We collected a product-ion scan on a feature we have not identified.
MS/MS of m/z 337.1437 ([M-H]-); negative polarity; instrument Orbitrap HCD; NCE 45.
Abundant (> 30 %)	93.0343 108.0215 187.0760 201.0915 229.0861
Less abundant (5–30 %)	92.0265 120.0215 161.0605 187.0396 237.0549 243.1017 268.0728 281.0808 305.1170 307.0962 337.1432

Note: [M-H]- assumed; M = 337.1437 + 1.0073 = 338.1510 Da.
Mass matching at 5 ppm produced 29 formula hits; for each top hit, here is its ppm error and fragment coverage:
C16H23ClN4O2 +0.1 ppm, 100%
C14H19FN6O3 +2.1 ppm, 98%
C21H22O4 -2.5 ppm, 100%
C14H22N6O2S -4.5 ppm, 100%
Rather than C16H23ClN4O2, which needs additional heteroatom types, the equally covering C21H22O4 is selected (-2.5 ppm, RDBE 11).
Working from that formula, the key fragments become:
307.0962 C19H15O4-, loss of C2H6
305.1170 C20H17O3-, loss of methanol (CH4O)
229.0861 C14H13O3-, loss of C7H8O
201.0915 C13H13O2-, loss of C8H8O2
187.0760 C12H11O2-, loss of C9H10O2
161.0605 C10H9O2-, loss of C11H12O2
120.0215 C7H4O2-, loss of C14H17O2
108.0215 C6H4O2-, loss of C15H17O2
93.0343 C6H5O-, loss of C15H16O3
The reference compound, C=CC(C)(C)c1cc(C=CC(=O)c2ccc(OC)cc2)c(O)cc1O, has the formula C21H22O4.
